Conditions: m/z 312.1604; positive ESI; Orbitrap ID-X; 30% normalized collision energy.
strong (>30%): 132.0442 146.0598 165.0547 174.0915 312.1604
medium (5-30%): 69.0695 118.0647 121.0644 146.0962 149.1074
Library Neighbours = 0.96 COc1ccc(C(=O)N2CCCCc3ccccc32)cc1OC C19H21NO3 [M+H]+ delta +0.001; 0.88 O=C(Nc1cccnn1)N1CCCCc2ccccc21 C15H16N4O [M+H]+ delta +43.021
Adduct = [M+H]+
Formula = C19H21NO3
Fragments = 174.0915 C11H12NO+; 146.0598 C9H8NO+; 132.0442 C8H6NO+
Smiles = Cc1ccc(OC(=O)CCC(=O)NC(C)c2ccccc2)cc1
